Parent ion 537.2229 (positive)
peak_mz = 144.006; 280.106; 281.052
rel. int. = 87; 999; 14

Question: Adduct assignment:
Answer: [2M+Na]+
Question: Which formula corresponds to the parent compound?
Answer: C14H15N3O2
Question: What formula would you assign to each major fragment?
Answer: 280.106 C14H15N3NaO2+; 144.006 C6H3NNaO2+
Question: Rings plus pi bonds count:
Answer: 9
Question: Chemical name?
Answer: 3-{1-methyl-1H,2H,3H,4H-pyrrolo[1,2-a]pyrazine-2-carbonyl}pyridin-2-ol
Question: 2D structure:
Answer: CC1c2cccn2CCN1C(=O)c1cccnc1O
Question: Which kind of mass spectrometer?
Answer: Bruker timsTOF Pro 2
Question: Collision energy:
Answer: 20/40/60 eV combined
Question: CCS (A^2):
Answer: 215.0
